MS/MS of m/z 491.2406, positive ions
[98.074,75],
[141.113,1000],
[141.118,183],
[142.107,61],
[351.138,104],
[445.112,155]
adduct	[2M+H]+
neutral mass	245.1164
formula	C13H15N3O2
smiles	c1(C)cc(C(=O)Nc2ccccc2OCC)[nH]n1
name	N-(2-ethoxyphenyl)-3-methyl-1H-pyrazole-5-carboxamide
instrument	Bruker timsTOF Pro 2
collision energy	20 eV
ccs	205.5
